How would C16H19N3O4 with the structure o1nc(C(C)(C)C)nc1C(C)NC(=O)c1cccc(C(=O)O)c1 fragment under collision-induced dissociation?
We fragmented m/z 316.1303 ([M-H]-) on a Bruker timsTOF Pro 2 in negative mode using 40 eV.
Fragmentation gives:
| 173.0477 | 999 | C10H7NO2-
| 215.0693 | 387 |
| 146.0611 | 147 | C9H8NO-
| 142.0416 | 57 | C8H4N3-
| 129.0588 | 55 | C9H7N-
| 174.0578 | 42 | C10H8NO2-
